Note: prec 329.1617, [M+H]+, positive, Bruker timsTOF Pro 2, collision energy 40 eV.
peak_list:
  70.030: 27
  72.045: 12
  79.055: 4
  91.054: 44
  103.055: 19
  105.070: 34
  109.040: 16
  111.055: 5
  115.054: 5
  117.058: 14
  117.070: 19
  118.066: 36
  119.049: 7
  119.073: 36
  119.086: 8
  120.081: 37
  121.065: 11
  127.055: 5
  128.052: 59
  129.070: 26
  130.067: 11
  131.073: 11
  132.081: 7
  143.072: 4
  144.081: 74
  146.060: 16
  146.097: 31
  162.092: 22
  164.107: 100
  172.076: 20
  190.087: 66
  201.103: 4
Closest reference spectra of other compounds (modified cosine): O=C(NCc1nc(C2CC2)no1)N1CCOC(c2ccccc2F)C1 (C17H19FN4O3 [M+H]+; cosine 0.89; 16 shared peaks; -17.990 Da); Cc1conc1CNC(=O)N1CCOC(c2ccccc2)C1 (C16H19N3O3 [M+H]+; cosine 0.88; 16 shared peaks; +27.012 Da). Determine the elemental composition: C17H20N4O3. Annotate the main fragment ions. 190.087 C11H12NO2+, 164.107 C10H14NO+, 144.081 C10H10N+, 120.081 C8H10N+, 91.054 C7H7+. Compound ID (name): N-[(3-cyclopropyl-1,2,4-oxadiazol-5-yl)methyl]-2-phenylmorpholine-4-carboxamide. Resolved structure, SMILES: O=C(NCc1nc(C2CC2)no1)N1CCOC(c2ccccc2)C1.
